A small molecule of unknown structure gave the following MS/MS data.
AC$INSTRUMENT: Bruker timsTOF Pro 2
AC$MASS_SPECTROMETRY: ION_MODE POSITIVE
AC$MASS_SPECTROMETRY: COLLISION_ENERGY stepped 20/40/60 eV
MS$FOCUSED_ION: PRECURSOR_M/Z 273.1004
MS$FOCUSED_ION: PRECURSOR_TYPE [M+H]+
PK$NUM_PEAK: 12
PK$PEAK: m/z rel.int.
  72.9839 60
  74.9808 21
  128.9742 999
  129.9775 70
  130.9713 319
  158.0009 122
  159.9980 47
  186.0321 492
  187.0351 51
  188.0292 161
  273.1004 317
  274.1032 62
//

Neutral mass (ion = [M+H]+): 273.1004 - 1.0073 = 272.0931 Da.
Only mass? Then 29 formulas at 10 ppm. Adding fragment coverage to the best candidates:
C12H17ClN2O3 +1.3 ppm, 70%
C11H17N2O4P +1.9 ppm, 70%
C8H18FN2O5P -2.3 ppm, 70%
C10H16N4O3S -4.4 ppm, 70%
Candidates C12H17ClN2O3 and C11H17N2O4P share identical fragment coverage; final call C12H17ClN2O3 (+1.3 ppm, RDBE 5).
Peak-by-peak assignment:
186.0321 C8H9ClNO2+, loss of morpholine (C4H9NO)
158.0009 C6H5ClNO2+, loss of C6H13NO
128.9742 C5H2ClO2+, loss of C7H16N2O
72.9839 C3H2Cl+, loss of C9H16N2O3
Assign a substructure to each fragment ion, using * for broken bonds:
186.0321 *CCCNC(=O)c1ccc(Cl)o1
158.0009 *CNC(=O)c1ccc(Cl)o1
128.9742 *C(=O)c1ccc(Cl)o1
Compound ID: 5-chloro-N-[3-(morpholin-4-yl)propyl]furan-2-carboxamide; molecular formula C12H17ClN2O3; SMILES O=C(NCCCN1CCOCC1)c1ccc(Cl)o1
